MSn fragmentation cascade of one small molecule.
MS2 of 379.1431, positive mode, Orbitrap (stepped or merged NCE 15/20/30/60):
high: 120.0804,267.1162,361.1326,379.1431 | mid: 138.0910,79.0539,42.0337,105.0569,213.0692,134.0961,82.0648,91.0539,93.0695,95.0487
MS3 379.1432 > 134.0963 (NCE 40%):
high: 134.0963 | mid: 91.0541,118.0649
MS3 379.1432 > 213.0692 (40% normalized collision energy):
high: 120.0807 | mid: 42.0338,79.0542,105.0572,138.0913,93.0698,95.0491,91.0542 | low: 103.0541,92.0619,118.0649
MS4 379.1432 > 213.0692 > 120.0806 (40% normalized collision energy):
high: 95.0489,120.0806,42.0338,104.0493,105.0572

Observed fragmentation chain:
C17H23N4O4S+ -(C8H10N2O2)-> C9H13N2O2S+ -(CH3NO2S)-> C8H10N+
- Ionization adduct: [M+H]+
- Empirical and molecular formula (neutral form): C17H22N4O4S
- What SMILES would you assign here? CN(C)c1cccc(S(=O)(=O)N2CCCC(n3cc(C(=O)O)cn3)C2)c1
